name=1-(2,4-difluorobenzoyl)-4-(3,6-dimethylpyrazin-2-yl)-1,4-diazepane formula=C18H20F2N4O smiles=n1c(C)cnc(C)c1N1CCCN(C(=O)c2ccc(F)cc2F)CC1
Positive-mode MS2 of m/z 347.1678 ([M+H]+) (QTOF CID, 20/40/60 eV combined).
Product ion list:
m/z 109.076 | rel 4 | label C6H9N2+
m/z 113.020 | rel 10 | label C6H3F2+
m/z 136.088 | rel 4
m/z 141.016 | rel 86 | label C7H3F2O+
m/z 150.103 | rel 2 | label C8H12N3+
m/z 162.103 | rel 3
m/z 164.119 | rel 4
m/z 184.057 | rel 3 | label C9H8F2NO+
m/z 198.074 | rel 9 | label C10H10F2NO+
m/z 347.170 | rel 100 | label C18H21F2N4O+
